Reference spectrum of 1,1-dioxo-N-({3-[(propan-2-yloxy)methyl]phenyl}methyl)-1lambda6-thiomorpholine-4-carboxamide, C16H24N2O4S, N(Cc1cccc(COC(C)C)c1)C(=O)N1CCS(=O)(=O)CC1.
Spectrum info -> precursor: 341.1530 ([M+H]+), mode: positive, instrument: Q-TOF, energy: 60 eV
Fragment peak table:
BEGIN PEAKS
mz:79.0546 | ab:61 | label:C6H7+
mz:84.0816 | ab:76
mz:100.0780 | ab:100 | label:C5H10NO+
mz:111.1175 | ab:59
mz:139.0549 | ab:59
mz:155.0243 | ab:40
mz:162.0230 | ab:34 | label:C5H8NO3S+
END PEAKS
